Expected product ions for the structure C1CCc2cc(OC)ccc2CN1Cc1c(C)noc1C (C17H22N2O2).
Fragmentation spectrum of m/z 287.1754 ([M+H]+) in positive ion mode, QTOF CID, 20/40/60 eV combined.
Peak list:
{68.0500, 30}
{77.0395, 2}
{79.0547, 2}
{91.0547, 4}
{105.0703, 5}
{110.0602, 100}
{135.0807, 45}
{147.0795, 3}
{161.0961, 30}
{176.1072, 10}
{178.1227, 47}
{244.1334, 3}
{287.1755, 39}
